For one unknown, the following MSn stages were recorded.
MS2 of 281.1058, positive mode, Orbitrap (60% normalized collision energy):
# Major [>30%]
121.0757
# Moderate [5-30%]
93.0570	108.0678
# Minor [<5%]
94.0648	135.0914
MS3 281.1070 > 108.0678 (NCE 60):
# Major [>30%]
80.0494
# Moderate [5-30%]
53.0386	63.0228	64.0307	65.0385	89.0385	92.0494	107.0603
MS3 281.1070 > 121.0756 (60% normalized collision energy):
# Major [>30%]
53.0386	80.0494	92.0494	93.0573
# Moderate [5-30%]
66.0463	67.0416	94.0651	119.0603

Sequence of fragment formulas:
C12H17N4O2S+ -(C6H9N2O2S)-> C6H8N2+
C12H17N4O2S+ -(C5H8N2O2S)-> C7H9N2+
Q: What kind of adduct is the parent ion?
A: [M+H]+
Q: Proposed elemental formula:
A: C12H16N4O2S
Q: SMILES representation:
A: CCN(c1cccnc1C)S(=O)(=O)c1ccnn1C
